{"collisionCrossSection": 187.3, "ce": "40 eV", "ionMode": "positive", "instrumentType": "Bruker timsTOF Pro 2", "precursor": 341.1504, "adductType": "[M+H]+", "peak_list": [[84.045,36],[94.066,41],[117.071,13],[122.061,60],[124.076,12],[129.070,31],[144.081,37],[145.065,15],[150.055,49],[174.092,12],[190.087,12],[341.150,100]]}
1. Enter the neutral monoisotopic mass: 340.1423
2. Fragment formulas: 150.055 C8H8NO2+; 144.081 C10H10N+; 122.061 C7H8NO+; 94.066 C6H8N+; 84.045 C4H6NO+
3. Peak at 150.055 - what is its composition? C8H8NO2+
4. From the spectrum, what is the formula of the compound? C19H20N2O4
5. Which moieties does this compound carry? carboxylic acid, amide, benzene ring, pyrrolidine
6. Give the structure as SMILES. Cc1nc(C2CC2)oc1C(=O)N1CC(C(=O)O)C(c2ccccc2)C1
